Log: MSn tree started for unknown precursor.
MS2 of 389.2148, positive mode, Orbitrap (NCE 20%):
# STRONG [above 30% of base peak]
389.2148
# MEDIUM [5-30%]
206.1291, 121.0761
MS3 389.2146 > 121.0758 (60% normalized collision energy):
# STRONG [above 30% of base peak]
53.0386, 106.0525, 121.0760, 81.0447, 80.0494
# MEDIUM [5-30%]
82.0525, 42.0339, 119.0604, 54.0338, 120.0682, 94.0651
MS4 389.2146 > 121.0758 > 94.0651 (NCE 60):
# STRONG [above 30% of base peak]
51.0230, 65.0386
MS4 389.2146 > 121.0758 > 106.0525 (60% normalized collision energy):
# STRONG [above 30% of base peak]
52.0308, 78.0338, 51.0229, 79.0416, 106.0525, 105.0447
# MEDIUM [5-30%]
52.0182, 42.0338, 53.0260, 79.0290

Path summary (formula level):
C21H27F2N4O+ -(C14H18F2N2O)-> C7H9N2+ -(CHN)-> C6H8N+
C21H27F2N4O+ -(C14H18F2N2O)-> C7H9N2+ -(CH3)-> C6H6N2+
Adduct	[M+H]+
Formula	C21H26F2N4O
Smiles	Cn1ccnc1C1CN(CCCc2c(F)cccc2F)CC1NC(=O)C1CC1
